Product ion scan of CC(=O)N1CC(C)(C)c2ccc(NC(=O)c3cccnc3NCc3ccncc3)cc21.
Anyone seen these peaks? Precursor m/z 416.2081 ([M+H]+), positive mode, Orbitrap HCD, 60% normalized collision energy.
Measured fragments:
mass/charge,INTENSITY,annotation
212.082,1.000,C12H10N3O+
195.055,0.072,C12H7N2O+
184.087,0.047,C11H10N3+
108.044,0.044,C6H6NO+
92.049,0.998,C6H6N+
91.054,0.055,
80.049,0.069,C5H6N+
65.038,0.081,
